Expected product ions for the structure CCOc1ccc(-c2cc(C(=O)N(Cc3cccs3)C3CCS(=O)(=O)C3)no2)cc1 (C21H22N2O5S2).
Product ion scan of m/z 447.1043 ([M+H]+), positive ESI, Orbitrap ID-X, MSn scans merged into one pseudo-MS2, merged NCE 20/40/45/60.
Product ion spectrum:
44.9793 = 14 CHS+;
53.0385 = 39 C4H5+;
75.0228 = 15 C6H3+;
97.0104 = 100 C5H5S+;
113.0396 = 11;
123.0351 = 21;
189.0156 = 39;
189.0268 = 6
